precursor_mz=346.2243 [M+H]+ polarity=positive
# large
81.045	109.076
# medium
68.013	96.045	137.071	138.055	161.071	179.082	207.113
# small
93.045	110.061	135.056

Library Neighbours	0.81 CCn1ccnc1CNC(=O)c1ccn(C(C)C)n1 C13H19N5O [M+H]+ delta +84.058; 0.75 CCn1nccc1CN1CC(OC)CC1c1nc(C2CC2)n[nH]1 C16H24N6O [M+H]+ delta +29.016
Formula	C18H27N5O2
Precursor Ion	C18H28N5O2+
Fragments	109.076 C6H9N2+; 81.045 C4H5N2+; 68.013 C3H2NO+
Groups	amide; tertiary amine; imidazole
Smiles	C(C)c1noc(C)c1C(=O)N1CCCN(Cc2nccn2CC)CC1
Instrument	Bruker timsTOF Pro 2
Collision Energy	60 eV
Ccs	180.4
